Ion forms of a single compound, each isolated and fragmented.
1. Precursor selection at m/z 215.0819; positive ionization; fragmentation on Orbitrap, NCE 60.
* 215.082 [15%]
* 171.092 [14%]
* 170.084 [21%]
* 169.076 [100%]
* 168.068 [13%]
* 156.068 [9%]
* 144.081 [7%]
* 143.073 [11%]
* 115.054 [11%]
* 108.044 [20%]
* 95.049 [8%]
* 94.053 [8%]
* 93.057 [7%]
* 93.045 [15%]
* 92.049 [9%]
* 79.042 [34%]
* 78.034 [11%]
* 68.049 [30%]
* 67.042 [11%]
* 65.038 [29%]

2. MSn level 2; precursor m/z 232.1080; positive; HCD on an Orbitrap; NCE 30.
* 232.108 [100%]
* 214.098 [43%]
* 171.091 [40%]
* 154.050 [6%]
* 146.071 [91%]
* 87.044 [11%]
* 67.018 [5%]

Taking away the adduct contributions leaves 214.0746 from 215.0819 as [M+H]+, 214.0742 from 232.1080 as [M+NH4]+.
{"formula": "C12H10N2O2", "fragments": "from the [M+H]+ precursor, 170.084 C11H10N2+, 169.076 C11H9N2+, 108.044 C6H6NO+, 93.045 C5H5N2+, 79.042 C5H5N+", "smiles": "O=C(O)c1ccc(Nc2cccnc2)cc1"}
